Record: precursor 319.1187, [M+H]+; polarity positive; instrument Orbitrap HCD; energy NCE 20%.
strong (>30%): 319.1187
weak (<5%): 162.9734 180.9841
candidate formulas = C18H14N4O2 (-0.8 ppm), C9H23ClN4O4S (-4.5 ppm), C13H22F4S2 (+4.8 ppm); 33 CHNOPSFCl formulas within 5 ppm
formula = C18H14N4O2
